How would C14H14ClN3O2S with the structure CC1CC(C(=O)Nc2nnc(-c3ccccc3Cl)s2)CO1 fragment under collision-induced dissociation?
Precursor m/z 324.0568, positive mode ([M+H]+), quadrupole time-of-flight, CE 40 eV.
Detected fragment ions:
mz,intensity
212.005,999
224.005,222
169.983,160
237.984,118
194.979,91
75.002,75
138.011,66
137.003,66
153.022,45
83.050,44
